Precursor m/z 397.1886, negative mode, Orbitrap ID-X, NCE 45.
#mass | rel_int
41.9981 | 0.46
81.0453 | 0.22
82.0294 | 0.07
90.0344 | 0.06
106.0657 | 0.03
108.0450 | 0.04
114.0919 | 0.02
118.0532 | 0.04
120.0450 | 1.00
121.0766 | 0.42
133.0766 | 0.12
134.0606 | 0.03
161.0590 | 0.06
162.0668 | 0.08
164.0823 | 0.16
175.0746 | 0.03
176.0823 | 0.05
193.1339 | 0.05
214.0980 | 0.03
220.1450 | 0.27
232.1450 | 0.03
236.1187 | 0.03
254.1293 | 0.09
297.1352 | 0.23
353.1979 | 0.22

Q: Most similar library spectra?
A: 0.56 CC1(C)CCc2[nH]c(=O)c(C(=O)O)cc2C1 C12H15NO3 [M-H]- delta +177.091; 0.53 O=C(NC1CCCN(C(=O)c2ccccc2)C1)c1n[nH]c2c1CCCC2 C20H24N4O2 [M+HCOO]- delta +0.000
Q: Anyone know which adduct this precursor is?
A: [M-H]-
Q: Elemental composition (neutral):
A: C21H26N4O4
Q: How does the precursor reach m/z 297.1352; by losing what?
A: C5H8O2
Q: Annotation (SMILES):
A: Cn1cc(C2C(CNC(=O)c3cccc(C(=O)O)c3)CC(=O)N2C(C)(C)C)cn1
